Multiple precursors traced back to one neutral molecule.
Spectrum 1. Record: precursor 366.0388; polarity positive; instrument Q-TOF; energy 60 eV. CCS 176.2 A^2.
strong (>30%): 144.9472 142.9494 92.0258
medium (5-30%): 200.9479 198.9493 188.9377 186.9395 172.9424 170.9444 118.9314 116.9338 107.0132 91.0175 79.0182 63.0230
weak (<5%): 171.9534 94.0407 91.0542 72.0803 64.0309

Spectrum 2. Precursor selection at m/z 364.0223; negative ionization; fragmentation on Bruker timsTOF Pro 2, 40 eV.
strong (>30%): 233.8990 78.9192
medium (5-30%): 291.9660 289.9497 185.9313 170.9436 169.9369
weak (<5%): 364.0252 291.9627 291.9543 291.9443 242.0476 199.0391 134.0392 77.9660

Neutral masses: 365.0315 from 366.0388 as [M+H]+; 365.0296 from 364.0223 as [M-H]-.
1. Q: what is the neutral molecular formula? C13H20BrNO4S
2. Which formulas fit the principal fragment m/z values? from the [M+H]+ precursor, 171.9534 C6H5BrO+, 170.9444 C6H4BrO+, 142.9494 C5H4Br+
3. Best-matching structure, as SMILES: CCCOc1cc(S(=O)(=O)NC(CC)CO)ccc1Br
